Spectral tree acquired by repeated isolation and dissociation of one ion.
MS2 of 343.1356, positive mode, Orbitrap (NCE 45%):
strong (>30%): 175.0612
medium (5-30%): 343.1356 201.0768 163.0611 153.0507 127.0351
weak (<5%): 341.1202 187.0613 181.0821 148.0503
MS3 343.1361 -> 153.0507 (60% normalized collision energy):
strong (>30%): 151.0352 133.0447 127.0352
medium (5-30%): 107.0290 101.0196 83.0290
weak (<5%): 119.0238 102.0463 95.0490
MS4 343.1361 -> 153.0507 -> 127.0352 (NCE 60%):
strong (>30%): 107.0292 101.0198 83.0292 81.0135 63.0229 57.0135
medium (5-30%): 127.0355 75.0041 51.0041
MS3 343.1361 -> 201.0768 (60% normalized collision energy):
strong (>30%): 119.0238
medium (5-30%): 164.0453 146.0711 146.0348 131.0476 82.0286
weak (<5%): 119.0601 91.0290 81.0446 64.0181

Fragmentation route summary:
C18H17F2N4O+ -(C9H10N4O)-> C9H7F2+ -(C2H2)-> C7H5F2+
C18H17F2N4O+ -(C8H8F2)-> C10H9N4O+
Adduct: [M+H]+. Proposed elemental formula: C18H16F2N4O. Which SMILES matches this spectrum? O=c1[nH]cnc2c(N3CCC(c4ccc(F)c(F)c4)CC3)nccc12.
